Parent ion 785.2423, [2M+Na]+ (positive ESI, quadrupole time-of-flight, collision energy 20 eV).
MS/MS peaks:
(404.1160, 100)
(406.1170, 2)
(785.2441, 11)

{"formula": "C19H19N5O2S", "rdbe": "13"}
